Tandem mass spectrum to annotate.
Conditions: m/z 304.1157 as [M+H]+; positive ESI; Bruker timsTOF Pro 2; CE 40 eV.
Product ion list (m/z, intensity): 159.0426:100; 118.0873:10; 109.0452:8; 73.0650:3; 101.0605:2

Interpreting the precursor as [M+H]+ gives M = 304.1157 - 1.0073, i.e. 303.1084 Da.
Neutral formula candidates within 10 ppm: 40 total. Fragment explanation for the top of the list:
C14H16F3NO3 +0.6 ppm, 100%
C12H13N7O3 +1.4 ppm, 94%
C9H14FN7O4 -2.3 ppm, 100%
C17H15F2NO2 +4.4 ppm, 100%
C9H14FN7O4 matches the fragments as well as C14H16F3NO3; still, the formula is C14H16F3NO3 (+0.6 ppm, RDBE 6).
Proposed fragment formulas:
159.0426 C8H6F3+, loss of C6H11NO3
118.0873 C5H12NO2+, loss of C9H5F3O
109.0452 C7H6F+, loss of C7H11F2NO3
73.0650 C4H9O+, loss of C10H8F3NO2
These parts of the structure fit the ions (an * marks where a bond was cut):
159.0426 *Cc1ccc(C(F)(F)F)cc1
118.0873 *NC(C)(C)C(=O)OC
73.0650 *C(=O)C(*)(C)C
The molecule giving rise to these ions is COC(=O)C(C)(C)NC(=O)Cc1ccc(C(F)(F)F)cc1 (C14H16F3NO3).
